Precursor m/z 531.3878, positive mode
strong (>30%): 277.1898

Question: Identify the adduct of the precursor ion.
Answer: [2M+Na]+
Question: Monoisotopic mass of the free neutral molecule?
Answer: 254.1994
Question: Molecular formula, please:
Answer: C14H26N2O2
Question: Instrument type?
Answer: Bruker timsTOF Pro 2
Question: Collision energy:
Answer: 20/40/60 eV combined
Question: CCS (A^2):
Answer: 236.8
